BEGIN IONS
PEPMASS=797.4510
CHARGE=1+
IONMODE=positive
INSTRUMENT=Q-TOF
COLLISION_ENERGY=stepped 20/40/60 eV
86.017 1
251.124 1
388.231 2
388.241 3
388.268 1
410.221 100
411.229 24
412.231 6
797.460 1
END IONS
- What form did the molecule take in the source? [2M+Na]+
- From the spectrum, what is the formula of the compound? C25H29N3O
- MS2 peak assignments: 410.221 C25H29N3NaO+
- Suggested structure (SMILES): O=C(CCCc1c[nH]c2ccccc12)N1CCN(CC=Cc2ccccc2)CC1
- What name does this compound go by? 4-(1H-indol-3-yl)-1-[4-(3-phenylprop-2-en-1-yl)piperazin-1-yl]butan-1-one
